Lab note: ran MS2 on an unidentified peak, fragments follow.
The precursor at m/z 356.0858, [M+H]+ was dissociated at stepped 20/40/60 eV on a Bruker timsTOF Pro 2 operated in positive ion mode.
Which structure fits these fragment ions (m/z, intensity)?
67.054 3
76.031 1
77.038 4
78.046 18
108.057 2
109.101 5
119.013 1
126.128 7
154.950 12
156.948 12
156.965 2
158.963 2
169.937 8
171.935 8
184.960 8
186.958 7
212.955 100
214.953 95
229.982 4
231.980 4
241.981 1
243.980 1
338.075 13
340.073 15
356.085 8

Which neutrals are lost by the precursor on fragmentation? H2O (water) to 338.075
Formula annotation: C16H22BrNO3
Structure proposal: COc1ccc(C(=O)NCC(O)C2CCCCC2)cc1Br
Which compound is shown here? 3-bromo-N-(2-cyclohexyl-2-hydroxyethyl)-4-methoxybenzamide
